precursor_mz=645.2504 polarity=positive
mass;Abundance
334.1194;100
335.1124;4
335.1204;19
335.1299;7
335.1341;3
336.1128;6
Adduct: [2M+Na]+
Formula: C14H21N3O3S
Instrument: Bruker timsTOF Pro 2
Collision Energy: 20 eV
Ccs: 250.2
